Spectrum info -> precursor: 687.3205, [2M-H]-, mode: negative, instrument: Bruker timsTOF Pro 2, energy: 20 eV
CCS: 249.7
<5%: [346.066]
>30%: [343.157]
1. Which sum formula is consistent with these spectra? C18H21FN4O2
